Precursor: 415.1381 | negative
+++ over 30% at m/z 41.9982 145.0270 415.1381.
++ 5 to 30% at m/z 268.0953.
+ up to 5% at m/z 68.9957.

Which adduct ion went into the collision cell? [M-H]-. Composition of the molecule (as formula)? C21H19F3N4O2. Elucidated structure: O=C(NC1(c2nc(-c3ccncc3)no2)CCCCC1)c1ccc(C(F)(F)F)cc1. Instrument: Orbitrap ID-X, MSn scans merged into one pseudo-MS2. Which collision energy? stepped or merged NCE 20/30/40/60.
